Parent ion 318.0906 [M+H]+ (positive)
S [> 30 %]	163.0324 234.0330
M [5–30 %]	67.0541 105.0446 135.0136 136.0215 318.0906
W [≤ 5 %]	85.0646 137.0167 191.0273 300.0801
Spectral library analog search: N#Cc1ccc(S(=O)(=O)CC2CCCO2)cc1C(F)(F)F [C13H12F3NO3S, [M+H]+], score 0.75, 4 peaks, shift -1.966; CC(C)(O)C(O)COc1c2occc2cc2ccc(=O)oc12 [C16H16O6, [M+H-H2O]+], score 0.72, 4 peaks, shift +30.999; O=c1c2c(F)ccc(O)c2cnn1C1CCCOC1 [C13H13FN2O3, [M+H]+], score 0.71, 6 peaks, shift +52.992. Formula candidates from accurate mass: C15H15N3O3S (-0.3 ppm), C13H17FNO5P (+1.5 ppm), C9H16N7O2PS (+3.0 ppm); 29 CHNOPSFCl formulas within 5 ppm. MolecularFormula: C15H15N3O3S. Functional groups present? pyridine; thiophene; pyrimidine. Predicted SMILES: c1(=O)n(CC2CCCO2)c(=O)c2c3cccnc3sc2n1C. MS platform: Orbitrap ID-X, MSn scans merged into one pseudo-MS2. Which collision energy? merged NCE 20/30/40/60.
